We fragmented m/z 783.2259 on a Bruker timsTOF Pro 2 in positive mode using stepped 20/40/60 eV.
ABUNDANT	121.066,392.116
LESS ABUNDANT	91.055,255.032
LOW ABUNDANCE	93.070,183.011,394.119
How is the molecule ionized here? [2M+H]+. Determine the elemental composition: C19H21NO6S. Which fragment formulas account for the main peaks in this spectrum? 392.116 C19H22NO6S+, 121.066 C8H9O+, 91.055 C7H7+. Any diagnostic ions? 91.055 = benzyl/tropylium. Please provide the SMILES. COc1ccccc1CNC(=O)CCS(=O)(=O)c1ccc2c(c1)OCCO2.
